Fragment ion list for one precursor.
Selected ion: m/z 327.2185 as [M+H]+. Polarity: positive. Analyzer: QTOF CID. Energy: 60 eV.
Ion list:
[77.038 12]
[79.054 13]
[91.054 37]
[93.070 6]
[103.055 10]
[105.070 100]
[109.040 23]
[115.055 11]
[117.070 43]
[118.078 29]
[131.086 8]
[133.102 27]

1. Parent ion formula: C19H27N4O+
2. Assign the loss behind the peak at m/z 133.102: C9H14N4O
3. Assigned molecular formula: C19H26N4O
4. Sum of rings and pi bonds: 9
5. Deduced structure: Cc1[nH]ncc1C(=O)N1CCN(Cc2ccc(C(C)C)cc2)CC1
